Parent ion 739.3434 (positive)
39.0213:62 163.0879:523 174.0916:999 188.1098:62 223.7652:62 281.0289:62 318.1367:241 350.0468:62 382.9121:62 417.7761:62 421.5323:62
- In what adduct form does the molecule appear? [2M+H]+
- Predicted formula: C20H23N3O4
- What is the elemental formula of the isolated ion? C40H47N6O8+
- Connectivity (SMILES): COCOc1ccc(NC(=O)NCCc2c[nH]c3ccc(OC)cc23)cc1
- MS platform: Bruker timsTOF Pro 2
- Which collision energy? 60 eV
- Collision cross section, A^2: 257.9
